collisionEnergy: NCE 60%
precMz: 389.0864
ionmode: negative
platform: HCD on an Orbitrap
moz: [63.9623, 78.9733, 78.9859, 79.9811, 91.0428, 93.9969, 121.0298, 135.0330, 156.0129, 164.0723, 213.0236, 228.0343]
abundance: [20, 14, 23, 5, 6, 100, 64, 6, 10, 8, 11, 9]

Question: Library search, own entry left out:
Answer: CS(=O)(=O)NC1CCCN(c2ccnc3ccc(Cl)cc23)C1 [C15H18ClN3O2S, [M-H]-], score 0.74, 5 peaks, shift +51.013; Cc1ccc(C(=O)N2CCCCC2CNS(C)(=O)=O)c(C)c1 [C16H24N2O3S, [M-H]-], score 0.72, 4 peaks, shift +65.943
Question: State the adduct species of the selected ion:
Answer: [M-H]-
Question: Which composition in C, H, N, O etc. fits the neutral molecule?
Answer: C15H22N2O6S2
Question: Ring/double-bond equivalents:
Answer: 6
Question: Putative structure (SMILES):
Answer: C1(NS(C)(=O)=O)CCCN(S(=O)(=O)c2cccc(C(=O)OCC)c2)C1
